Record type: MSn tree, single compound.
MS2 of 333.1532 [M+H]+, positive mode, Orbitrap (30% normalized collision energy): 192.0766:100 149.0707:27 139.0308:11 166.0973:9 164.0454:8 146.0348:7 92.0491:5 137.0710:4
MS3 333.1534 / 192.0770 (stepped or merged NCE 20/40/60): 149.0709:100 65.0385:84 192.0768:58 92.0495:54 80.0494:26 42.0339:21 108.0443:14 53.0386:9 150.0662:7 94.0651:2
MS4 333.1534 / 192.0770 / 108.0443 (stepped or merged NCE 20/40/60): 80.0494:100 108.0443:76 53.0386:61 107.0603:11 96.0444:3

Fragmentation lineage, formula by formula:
C14H20F3N4O2+, minus C5H10F3N gives C9H10N3O2+, minus C3H4N2O gives C6H6NO+
Which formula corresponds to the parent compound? C14H19F3N4O2
Putative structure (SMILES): CC(C)C(NC(=O)N1CCc2c(ncn(C)c2=O)C1)C(F)(F)F
